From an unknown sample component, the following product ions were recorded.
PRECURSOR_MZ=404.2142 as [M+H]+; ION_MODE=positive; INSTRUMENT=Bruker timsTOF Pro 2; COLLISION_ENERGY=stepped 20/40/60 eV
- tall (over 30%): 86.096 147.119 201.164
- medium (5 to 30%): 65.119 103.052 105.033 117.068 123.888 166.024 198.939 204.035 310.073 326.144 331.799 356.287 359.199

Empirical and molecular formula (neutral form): C22H27F2N3O2
Proposed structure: CC(C)(C)C(NC(=O)NC(Cc1ccccc1F)Cc1ccccc1F)C(N)=O
